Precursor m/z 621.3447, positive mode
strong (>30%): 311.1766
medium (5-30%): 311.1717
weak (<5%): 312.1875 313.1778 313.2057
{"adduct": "[2M+H]+", "formula": "C16H23FN2O3", "fragments": "311.1766 C16H24FN2O3+", "instrument": "Bruker timsTOF Pro 2", "collision_energy": "20 eV", "ccs": "241.5"}
